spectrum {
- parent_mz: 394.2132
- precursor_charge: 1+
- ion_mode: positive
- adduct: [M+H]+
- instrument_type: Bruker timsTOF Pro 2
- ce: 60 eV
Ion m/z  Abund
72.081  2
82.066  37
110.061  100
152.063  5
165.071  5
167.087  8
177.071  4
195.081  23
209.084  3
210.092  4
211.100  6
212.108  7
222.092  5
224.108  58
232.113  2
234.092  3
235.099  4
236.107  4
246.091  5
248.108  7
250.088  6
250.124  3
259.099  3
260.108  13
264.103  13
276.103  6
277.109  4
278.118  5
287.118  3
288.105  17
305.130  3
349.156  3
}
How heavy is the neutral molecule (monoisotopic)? 393.2052
Annotated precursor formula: C23H28N3O3+
Major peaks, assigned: 224.108 C15H14NO+; 110.061 C6H8NO+; 82.066 C5H8N+
The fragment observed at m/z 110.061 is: C6H8NO+
Product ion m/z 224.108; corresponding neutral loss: C8H14N2O2
Give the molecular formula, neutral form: C23H27N3O3
Rings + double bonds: 12
Anyone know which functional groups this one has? amide, lactam, tertiary amine, benzene ring
Any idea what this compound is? N-[3-(2,3-dihydro-1-benzofuran-5-yl)phenyl]-1-[2-(dimethylamino)ethyl]-5-oxopyrrolidine-3-carboxamide
Translate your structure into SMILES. CN(C)CCN1CC(C(=O)Nc2cccc(-c3ccc4c(c3)CCO4)c2)CC1=O
